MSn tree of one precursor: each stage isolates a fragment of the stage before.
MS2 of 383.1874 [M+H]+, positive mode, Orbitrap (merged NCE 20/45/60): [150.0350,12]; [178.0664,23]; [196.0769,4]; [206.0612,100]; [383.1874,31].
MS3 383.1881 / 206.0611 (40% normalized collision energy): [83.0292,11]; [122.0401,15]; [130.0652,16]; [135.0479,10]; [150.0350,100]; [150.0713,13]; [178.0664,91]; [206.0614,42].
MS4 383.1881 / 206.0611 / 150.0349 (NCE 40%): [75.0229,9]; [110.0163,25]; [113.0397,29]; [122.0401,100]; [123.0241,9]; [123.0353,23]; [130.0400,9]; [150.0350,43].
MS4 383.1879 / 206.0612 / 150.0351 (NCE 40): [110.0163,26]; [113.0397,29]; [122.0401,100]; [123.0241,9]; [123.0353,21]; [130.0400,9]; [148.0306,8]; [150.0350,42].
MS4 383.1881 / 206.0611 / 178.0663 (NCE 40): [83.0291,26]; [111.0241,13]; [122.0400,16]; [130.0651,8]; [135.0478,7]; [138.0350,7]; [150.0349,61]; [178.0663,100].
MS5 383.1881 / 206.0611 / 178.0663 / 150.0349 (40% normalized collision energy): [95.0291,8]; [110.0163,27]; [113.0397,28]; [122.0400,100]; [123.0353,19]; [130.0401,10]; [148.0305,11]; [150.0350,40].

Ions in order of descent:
C21H24FN4O2+, minus C10H15N3 gives C11H9FNO2+, minus C3H4O gives C8H5FNO+
C21H24FN4O2+, minus C10H15N3 gives C11H9FNO2+, minus C3H4O gives C8H5FNO+
C21H24FN4O2+, minus C10H15N3 gives C11H9FNO2+, minus CO gives C10H9FNO+, minus C2H4 gives C8H5FNO+
Provide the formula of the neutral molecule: C21H23FN4O2. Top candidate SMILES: O=C1CCCN1c1ccc(F)c(C(=O)N2CCN(c3cnccc3C)CC2)c1.
